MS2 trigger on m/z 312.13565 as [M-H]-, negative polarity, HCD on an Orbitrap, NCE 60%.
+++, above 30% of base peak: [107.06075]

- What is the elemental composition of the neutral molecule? C17H19N3O3
- Proposed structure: Cc1nc2c([nH]1)CC(C(=O)NCc1ccc3c(c1)OCO3)CC2
